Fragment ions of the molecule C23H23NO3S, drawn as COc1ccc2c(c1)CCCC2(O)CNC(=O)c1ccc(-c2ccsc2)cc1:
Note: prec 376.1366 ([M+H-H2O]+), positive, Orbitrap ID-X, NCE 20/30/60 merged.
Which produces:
> 115.0544 Th, 18
> 158.0730 Th, 3
> 159.0267 Th, 16
> 173.0962 Th, 4
> 177.0374 Th, 4
> 187.0213 Th, 100
> 204.0478 Th, 2
> 376.1363 Th, 17
